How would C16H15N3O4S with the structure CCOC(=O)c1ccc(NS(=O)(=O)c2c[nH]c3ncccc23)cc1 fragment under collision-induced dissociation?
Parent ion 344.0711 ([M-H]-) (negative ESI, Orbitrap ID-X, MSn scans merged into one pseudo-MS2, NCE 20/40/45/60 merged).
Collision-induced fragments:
Product m/z Intensity   ion
===================================
90.0349     5           C6H4N-
116.0381    5           C7H4N2-
117.0458    100         C7H5N2-
132.0329    5
163.0636    9           C9H9NO2-
316.0394    16          C14H10N3O4S-
344.0700    62          C16H14N3O4S-
